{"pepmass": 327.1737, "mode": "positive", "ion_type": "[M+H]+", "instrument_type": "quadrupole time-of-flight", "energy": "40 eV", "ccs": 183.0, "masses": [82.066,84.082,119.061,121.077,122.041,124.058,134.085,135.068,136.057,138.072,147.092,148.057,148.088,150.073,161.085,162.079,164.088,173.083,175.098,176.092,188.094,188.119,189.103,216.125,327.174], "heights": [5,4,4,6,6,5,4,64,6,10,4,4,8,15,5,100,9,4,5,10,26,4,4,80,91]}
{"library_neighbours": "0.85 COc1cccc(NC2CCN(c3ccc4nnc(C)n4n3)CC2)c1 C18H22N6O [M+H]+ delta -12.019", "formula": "C17H19FN6", "precursor_ion": "C17H20FN6+", "fragments": "216.125 C11H14N5+, 188.094 C9H10N5+, 164.088 C10H11FN+, 162.079 C7H8N5+, 150.073 C9H9FN+, 138.072 C8H9FN+, 136.057 C8H7FN+, 135.068 C6H7N4+", "name": "N-(2-fluorophenyl)-1-{3-methyl-[1,2,4]triazolo[4,3-b]pyridazin-6-yl}piperidin-4-amine", "smiles": "Cc1nnc2ccc(N3CCC(Nc4ccccc4F)CC3)nn12"}
